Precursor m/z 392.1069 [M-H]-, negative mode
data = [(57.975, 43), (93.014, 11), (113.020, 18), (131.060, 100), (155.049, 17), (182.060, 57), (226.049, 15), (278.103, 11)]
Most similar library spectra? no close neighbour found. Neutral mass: 393.1147. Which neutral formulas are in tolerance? C21H19N3O3S (-1.4 ppm), C18H17F2N3O5 (+1.4 ppm), C15H24ClF4NO2S (-2.7 ppm), C17H22ClF2NO5 (-3.3 ppm); 73 CHNOPSFCl formulas within 5 ppm. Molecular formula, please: C21H19N3O3S. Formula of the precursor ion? C21H18N3O3S-. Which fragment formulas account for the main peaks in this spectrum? 226.049 C13H8NO3-, 57.975 CNS-. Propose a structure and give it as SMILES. Cc1cc(C(=O)O)ccc1-c1ccc(C=NNC(=S)NCc2ccccc2)o1. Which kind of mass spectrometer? Orbitrap ID-X. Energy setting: NCE 60%.
